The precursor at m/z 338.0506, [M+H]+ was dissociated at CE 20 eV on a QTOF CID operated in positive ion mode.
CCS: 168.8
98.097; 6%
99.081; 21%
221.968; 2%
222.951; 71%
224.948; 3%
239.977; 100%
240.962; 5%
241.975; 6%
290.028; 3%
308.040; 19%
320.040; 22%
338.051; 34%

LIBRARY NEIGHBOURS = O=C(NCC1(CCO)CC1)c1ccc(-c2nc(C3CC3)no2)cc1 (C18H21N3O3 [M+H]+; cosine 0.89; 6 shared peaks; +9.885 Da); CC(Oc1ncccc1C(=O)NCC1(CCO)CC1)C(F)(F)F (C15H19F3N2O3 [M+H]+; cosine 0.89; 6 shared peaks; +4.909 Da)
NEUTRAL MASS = 337.0426
FORMULA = C14H16BrN3O2
SMILES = O=C(NCC1(CCO)CC1)c1cc(Br)cc2[nH]cnc12
NAME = 6-bromo-N-{[1-(2-hydroxyethyl)cyclopropyl]methyl}-1H-1,3-benzodiazole-4-carboxamide
